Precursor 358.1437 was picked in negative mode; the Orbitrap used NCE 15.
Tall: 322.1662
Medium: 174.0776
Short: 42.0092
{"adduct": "[M+Cl]-", "neutral_mass": "323.1746", "candidate_formulas": "C18H21N5O (-1.0 ppm), C13H21F4N5 (+3.1 ppm), C17H25NO5 (+3.2 ppm); 11 CHNOPSFCl formulas within 5 ppm", "formula": "C18H21N5O", "smiles": "Cc1ccc(-n2nnnc2NCC(O)c2cc(C)cc(C)c2)cc1"}
